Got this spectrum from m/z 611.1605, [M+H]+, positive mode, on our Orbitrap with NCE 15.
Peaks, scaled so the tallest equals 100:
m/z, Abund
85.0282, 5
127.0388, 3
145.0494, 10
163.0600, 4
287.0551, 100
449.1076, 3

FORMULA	C27H30O16
SMILES	o1c(-c2ccc(O)cc2)c(OC2OC(COC3OC(CO)C(O)C(O)C3O)C(O)C(O)C2O)c(=O)c2c(O)cc(O)cc12
NAME	Kaempferol 3-O-gentiobioside
